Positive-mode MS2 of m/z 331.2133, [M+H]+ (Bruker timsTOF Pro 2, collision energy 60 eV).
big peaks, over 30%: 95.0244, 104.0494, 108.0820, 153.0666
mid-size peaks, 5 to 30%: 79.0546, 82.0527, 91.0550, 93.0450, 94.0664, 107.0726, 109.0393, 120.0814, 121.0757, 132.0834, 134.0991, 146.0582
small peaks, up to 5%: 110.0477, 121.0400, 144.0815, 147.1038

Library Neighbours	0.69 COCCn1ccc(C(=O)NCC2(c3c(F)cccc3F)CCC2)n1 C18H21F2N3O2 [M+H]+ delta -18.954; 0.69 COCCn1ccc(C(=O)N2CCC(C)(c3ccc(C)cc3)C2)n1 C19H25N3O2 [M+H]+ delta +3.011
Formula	C18H26N4O2
Fragments	153.0666 C7H9N2O2+; 120.0814 C8H10N+; 108.0820 C7H10N+; 104.0494 C7H6N+; 95.0244 C4H3N2O+; 94.0664 C6H8N+; 91.0550 C7H7+; 79.0546 C6H7+
Name	1-[1-(2-methoxyethyl)-1H-pyrazole-3-carbonyl]-2-(1-methyl-1H-pyrrol-2-yl)azepane
Smiles	COCCn1ccc(C(=O)N2CCCCCC2c2cccn2C)n1
